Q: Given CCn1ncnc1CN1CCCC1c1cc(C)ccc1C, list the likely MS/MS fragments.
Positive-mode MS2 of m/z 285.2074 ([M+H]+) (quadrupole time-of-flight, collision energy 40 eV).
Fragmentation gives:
intense: m/z 119.086, 159.117
moderate: m/z 144.094, 131.086, 188.144, 171.117, 98.072, 129.070
